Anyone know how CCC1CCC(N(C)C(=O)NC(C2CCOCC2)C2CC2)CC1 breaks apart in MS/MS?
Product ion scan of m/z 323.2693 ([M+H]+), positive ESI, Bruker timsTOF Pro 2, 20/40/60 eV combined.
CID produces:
185.166 [100] C10H21N2O+ | 323.271 [23] C19H35N2O2+ | 111.118 [21] C8H15+ | 95.087 [18] C7H11+ | 93.071 [10] C7H9+ | 121.102 [6] C9H13+ | 79.056 [5] C6H7+ | 139.113 [5] C9H15O+ | 142.160 [5] C9H20N+ | 77.040 [4] C6H5+
